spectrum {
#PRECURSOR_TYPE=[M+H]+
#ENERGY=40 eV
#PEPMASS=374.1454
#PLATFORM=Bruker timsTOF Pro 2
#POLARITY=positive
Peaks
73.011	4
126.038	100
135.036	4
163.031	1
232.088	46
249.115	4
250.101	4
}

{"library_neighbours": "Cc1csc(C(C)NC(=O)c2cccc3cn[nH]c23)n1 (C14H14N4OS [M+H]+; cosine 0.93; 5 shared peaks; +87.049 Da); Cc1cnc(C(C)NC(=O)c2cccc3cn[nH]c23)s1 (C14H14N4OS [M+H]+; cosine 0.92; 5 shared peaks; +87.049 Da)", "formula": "C18H20FN5OS", "fragments": "249.115 C12H14FN4O+, 232.088 C12H11FN3O+, 126.038 C6H8NS+", "rdbe": "11", "smiles": "CCCc1nc(C(=O)NCCc2ncc(C)s2)nn1-c1ccccc1F"}
